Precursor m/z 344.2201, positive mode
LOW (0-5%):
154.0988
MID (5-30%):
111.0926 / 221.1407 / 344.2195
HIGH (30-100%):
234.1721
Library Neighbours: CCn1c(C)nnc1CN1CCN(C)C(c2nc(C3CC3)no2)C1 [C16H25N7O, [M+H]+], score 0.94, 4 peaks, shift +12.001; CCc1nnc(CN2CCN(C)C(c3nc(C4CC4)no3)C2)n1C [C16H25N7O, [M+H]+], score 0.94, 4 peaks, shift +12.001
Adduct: [M+H]+
Candidate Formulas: C17H25N7O (+2.2 ppm), C16H29N3O5 (+6.1 ppm), C13H31ClFN5O2 (-6.4 ppm), C14H29N7OS (-7.6 ppm); 23 CHNOPSFCl formulas within 10 ppm
Formula: C17H25N7O
Fragments: 234.1721 C12H20N5+; 221.1407 C11H17N4O+; 111.0926 C6H11N2+
Smiles: Cc1nnc(CN2CCN(C)C(c3nc(C4CC4)no3)C2)n1C1CC1
Instrument: Bruker timsTOF Pro 2
Collision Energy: 20 eV
Ccs: 182.7
